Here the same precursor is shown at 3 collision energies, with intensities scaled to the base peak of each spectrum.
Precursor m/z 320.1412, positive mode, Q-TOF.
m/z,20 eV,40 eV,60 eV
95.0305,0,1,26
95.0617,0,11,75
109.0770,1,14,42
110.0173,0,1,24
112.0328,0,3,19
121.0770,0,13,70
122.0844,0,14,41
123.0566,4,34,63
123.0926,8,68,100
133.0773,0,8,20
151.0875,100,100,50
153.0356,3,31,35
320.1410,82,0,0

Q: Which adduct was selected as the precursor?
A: [M+H]+
Q: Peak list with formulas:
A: 153.0356 C8H6FO2+; 122.0844 C7H10N2+; 95.0305 C6H4F+
Q: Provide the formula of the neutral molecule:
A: C16H18FN3O3
Q: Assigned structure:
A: COc1cccc(C(=O)NC2(c3nc(C)c[nH]3)CCOC2)c1F
